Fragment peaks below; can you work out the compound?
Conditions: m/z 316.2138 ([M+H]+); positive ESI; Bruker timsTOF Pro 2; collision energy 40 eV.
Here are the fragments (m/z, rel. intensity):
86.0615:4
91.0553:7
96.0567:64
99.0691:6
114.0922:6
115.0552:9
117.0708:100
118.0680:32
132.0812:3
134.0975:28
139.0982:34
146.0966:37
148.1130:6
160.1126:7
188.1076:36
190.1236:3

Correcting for [M+H]+, the parent compound comes out at 316.2138 - 1.0073 = 315.2065 Da.
10 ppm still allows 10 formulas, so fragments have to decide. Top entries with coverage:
C14H26FN5O2 -1.7 ppm, 49%
C17H25N5O +1.9 ppm, 92%
C15H30N3O2P -3.3 ppm, 32%
C16H29NO5 +6.2 ppm, 21%
C14H29N5OS -8.7 ppm, 49%
The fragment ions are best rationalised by C17H25N5O (delta +1.9 ppm, RDBE 8).
Product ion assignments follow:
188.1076 C12H14NO+, loss of C5H12N4
146.0966 C10H12N+, loss of C7H14N4O
139.0982 C6H11N4+, loss of C11H15NO
117.0708 C9H9+, loss of C8H17N5O
96.0567 C4H6N3+, loss of C13H20N2O
Each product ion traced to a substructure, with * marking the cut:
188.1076 *CC1OCCN(C)C1c1ccccc1
146.0966 *CCN(C)C(*)c1ccccc1
139.0982 *CN(C)Cc1nncn1C
96.0567 *Cc1nncn1C
Matched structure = methyl({[(2S,3S)-4-methyl-3-phenylmorpholin-2-yl]methyl})[(4-methyl-4H-1,2,4-triazol-3-yl)methyl]amine, C17H25N5O, c1ccccc1C1C(CN(C)Cc2nncn2C)OCCN1C
